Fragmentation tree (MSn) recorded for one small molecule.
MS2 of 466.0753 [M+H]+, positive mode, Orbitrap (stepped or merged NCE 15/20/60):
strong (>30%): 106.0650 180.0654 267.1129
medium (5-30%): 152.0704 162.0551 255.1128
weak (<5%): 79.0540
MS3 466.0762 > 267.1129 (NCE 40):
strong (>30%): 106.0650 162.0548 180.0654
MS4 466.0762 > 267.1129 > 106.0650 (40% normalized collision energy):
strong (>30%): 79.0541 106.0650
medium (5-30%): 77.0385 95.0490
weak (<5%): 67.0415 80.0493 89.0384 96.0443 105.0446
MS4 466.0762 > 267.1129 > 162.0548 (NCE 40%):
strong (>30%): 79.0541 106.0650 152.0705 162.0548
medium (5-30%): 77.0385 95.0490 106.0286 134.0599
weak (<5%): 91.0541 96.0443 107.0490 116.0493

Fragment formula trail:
C23H21BrN3O3+ -(C7H6BrNO)-> C16H15N2O2+ -(C9H7NO2)-> C7H8N+
C23H21BrN3O3+ -(C7H6BrNO)-> C16H15N2O2+ -(C7H7N)-> C9H8NO2+
Deduce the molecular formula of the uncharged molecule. C23H20BrN3O3
Top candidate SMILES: O=C(NCc1ccc(NC(=O)c2cc3c([nH]c2=O)CCC3)cc1)c1ccc(Br)cc1
